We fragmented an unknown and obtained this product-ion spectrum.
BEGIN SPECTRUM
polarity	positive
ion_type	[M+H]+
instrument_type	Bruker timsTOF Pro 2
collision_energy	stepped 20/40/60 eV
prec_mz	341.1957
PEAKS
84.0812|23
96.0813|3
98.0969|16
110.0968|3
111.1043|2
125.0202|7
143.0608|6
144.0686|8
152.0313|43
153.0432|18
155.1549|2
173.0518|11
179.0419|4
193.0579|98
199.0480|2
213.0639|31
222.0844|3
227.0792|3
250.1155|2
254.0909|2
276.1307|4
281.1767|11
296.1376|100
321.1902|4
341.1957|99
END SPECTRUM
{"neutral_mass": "340.1875", "precursor_ion": "C17H24F3N4+", "fragments": "296.1376 C15H17F3N3+, 281.1767 C17H21N4+, 213.0639 C10H8F3N2+, 193.0579 C10H7F2N2+, 153.0432 C10H5N2+, 152.0313 C8H4F2N+, 98.0969 C6H12N+, 84.0812 C5H10N+", "neutral_losses": "C2H7N (dimethylamine or ethylamine) to 296.1376", "diagnostic_ions": "84.0812 = tetrahydropyridinium (piperidine type)", "formula": "C17H23F3N4", "rdbe": "7", "groups": "tertiary amine; aniline nitrogen; nitrile; benzene ring; piperidine; trifluoromethyl", "name": "5-({2-[4-(dimethylamino)piperidin-1-yl]ethyl}amino)-2-(trifluoromethyl)benzonitrile", "smiles": "CN(C)C1CCN(CCNc2ccc(C(F)(F)F)c(C#N)c2)CC1"}
